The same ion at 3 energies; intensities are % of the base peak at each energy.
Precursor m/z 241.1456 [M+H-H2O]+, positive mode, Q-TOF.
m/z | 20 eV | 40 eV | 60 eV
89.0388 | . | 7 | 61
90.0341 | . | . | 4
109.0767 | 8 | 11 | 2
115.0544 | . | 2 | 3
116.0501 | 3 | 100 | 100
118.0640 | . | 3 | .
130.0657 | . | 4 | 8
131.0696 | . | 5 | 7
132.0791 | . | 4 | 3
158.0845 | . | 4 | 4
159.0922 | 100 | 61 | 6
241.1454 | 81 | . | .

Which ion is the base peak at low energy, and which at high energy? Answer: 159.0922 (C10H11N2+) and 116.0501 (C8H6N+), respectively.
Q: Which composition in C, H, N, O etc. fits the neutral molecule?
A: C14H18N4O
Q: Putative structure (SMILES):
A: Cc1[nH]ncc1C(=O)NC(C)CNc1ccccc1
Q: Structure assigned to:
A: 5-methyl-N-[1-(phenylamino)propan-2-yl]-1H-pyrazole-4-carboxamide
